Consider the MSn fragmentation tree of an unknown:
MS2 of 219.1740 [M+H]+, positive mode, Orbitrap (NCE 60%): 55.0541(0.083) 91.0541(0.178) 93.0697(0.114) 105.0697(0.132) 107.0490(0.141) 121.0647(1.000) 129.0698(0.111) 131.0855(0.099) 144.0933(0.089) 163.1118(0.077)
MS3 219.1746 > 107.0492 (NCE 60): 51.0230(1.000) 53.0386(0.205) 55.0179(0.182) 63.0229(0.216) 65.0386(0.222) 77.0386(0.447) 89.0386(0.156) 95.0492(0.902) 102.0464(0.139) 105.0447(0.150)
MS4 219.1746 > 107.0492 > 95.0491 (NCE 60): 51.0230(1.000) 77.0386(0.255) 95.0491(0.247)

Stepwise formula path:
C15H23O+ -(C8H16)-> C7H7O+ -(C)-> C6H7O+
Which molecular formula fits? C15H22O. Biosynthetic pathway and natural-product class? Terpenoids > Sesquiterpenoids. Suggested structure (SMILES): CC1(C)C2C(=O)C=C3CCCC(C)C3(C)C21. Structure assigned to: Aristolone.
